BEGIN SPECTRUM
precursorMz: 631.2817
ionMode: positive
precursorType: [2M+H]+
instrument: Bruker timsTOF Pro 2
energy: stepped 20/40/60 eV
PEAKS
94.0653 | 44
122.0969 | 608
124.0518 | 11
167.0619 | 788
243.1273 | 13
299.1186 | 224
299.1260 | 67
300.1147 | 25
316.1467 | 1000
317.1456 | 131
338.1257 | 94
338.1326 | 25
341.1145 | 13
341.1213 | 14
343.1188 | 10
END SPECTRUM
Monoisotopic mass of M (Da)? 315.1383
Molecular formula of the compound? C17H18FN3O2
Any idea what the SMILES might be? C(=O)(CNc1ccc(F)c(C(N)=O)c1)N(CC)c1ccccc1
